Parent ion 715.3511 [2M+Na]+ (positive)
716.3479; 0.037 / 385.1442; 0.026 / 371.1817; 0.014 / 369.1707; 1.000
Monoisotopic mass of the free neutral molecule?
346.1805
Candidate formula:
C18H23FN4O2
Instrument:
Bruker timsTOF Pro 2
CE:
20 eV
CCS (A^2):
256.5
